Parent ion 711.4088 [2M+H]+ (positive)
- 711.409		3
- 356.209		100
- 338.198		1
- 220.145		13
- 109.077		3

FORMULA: C19H25N5O2
PRECURSOR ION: C38H51N10O4+
FRAGMENTS: 356.209 C19H26N5O2+, 220.145 C12H18N3O+
SMILES: Cc1n[nH]c(C)c1CC(=O)N1CC2CCCC2(c2nnc(C3CC3)o2)C1
INSTRUMENT: Bruker timsTOF Pro 2
COLLISION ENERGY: stepped 20/40/60 eV
CCS: 269.3
